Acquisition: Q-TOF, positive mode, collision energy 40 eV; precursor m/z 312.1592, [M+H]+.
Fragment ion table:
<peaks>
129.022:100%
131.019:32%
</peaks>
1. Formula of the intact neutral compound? C14H22ClN5O
2. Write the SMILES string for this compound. CC(C)N1C(=O)NC2CN(Cc3c(Cl)cnn3C)CCC21
